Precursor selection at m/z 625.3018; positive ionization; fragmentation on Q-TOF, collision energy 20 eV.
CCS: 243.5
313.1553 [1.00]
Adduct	[2M+H]+
Formula	C18H20N2O3
Fragments	313.1553 C18H21N2O3+
Rdbe	10
